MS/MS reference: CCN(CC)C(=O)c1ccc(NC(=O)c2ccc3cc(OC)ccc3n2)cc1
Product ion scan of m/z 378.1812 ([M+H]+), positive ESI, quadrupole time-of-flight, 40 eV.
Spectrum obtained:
HIGH (30-100%): [158.0607 [C10H8NO+]]
MID (5-30%): [305.0923 [C18H13N2O3+] 186.0555 [C11H8NO2+] 121.0289]
LOW (0-5%): [72.0443 [C3H6NO+] 146.0239 [C8H4NO2+] 160.0729 360.1705 [C22H22N3O2+] 100.0763 [C5H10NO+] 176.0709 [C10H10NO2+]]
Collision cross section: 202.6
